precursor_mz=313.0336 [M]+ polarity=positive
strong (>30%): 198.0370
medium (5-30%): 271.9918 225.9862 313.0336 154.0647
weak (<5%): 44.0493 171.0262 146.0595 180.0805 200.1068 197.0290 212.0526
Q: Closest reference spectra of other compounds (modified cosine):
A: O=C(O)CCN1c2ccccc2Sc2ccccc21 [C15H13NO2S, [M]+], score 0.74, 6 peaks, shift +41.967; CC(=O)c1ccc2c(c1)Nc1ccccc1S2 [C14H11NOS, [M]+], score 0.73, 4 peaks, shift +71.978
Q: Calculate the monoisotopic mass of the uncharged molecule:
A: 313.0344
Q: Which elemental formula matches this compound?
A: C15H11N3OS2
Q: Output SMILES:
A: S=c1[nH]nc(CN2c3ccccc3Sc3ccccc32)o1
Q: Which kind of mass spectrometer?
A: Orbitrap ID-X
Q: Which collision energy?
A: stepped or merged NCE 15/20/60
